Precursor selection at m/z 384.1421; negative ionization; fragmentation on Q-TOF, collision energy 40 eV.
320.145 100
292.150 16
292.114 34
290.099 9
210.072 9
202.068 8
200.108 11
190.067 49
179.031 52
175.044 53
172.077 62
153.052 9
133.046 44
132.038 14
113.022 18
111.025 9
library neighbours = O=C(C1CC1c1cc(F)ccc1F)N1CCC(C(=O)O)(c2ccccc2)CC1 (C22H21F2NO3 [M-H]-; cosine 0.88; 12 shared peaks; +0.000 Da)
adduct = [M-H]-
formula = C22H21F2NO3
fragments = 320.145 C21H19FNO-, 175.044 C10H6FNO-, 172.077 C11H10NO-
smiles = C1CN(C(=O)C2CC2c2cccc(F)c2F)CCC1(C(=O)O)c1ccccc1
